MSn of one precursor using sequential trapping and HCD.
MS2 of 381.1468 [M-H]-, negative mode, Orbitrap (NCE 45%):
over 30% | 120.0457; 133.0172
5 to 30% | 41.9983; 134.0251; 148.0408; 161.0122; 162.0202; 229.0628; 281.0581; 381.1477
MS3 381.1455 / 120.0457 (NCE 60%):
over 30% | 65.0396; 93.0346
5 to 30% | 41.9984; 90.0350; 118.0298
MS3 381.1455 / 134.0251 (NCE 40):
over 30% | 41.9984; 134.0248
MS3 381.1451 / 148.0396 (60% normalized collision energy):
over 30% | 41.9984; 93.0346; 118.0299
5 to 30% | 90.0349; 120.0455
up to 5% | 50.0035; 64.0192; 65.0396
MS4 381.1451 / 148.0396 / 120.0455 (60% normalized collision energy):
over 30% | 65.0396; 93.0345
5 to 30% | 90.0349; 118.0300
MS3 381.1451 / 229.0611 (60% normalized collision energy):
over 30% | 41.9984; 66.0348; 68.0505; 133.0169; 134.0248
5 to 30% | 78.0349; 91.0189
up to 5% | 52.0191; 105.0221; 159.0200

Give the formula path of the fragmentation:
C21H21N2O5-, minus C14H15NO4 gives C7H6NO-
C21H21N2O5-, minus C14H17NO3 gives C7H4NO2-
C21H21N2O5-, minus C9H12O2 gives C12H9N2O3-
Formula: C21H22N2O5
Enter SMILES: c12oc(=O)[nH]c1cccc2C(=O)N(Cc1ccccc1OC)CC1CCCO1
